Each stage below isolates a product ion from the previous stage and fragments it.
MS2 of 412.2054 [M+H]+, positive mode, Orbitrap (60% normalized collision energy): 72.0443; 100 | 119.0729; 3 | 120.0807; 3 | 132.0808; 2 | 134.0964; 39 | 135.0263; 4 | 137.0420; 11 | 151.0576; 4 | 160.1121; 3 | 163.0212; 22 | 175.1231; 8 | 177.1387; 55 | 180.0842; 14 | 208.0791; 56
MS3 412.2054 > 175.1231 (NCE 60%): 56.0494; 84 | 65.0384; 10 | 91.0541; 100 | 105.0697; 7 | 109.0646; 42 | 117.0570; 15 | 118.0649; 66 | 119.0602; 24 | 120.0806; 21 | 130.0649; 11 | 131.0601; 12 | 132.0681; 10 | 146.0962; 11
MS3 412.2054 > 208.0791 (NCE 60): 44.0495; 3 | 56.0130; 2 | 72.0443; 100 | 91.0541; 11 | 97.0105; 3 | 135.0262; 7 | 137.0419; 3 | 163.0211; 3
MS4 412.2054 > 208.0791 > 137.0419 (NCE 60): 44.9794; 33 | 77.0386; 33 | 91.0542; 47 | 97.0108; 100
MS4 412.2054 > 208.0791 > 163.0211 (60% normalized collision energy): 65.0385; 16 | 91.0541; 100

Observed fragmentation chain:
C23H30N3O2S+ -(C12H15NO2S)-> C11H15N2+
C23H30N3O2S+ -(C12H16N2O)-> C11H14NOS+ -(C3H5NO)-> C8H9S+
C23H30N3O2S+ -(C12H16N2O)-> C11H14NOS+ -(C2H7N)-> C9H7OS+
1. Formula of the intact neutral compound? C23H29N3O2S
2. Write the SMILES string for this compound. Cc1cccc(N2CCN(C(=O)C3CCc4sc(C(=O)N(C)C)cc4C3)CC2)c1
3. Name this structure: N,N-DIMETHYL-5-[4-(3-METHYLPHENYL)PIPERAZINE-1-CARBONYL]-4,5,6,7-TETRAHYDRO-1-BENZOTHIOPHENE-2-CARBOXAMIDE
